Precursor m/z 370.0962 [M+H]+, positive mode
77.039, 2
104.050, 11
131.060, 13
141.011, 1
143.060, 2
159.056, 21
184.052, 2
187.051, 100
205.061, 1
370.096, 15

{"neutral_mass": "369.0880", "candidate_formulas": "C14H13F2N5O5 (+1.2 ppm), C19H16ClN3O3 (+2.5 ppm), C18H21Cl2NO3 (-2.5 ppm), C24H16ClNO (-8.4 ppm); 130 CHNOPSFCl formulas within 10 ppm", "formula": "C19H16ClN3O3", "fragments": "187.051 C10H7N2O2+; 159.056 C9H7N2O+; 131.060 C8H7N2+", "smiles": "Cc1ccc2c(O)c(C(=O)N3CC(Oc4ccccc4Cl)C3)cnc2n1", "instrument": "Bruker timsTOF Pro 2", "collision_energy": "20/40/60 eV combined", "ccs": "257.2"}
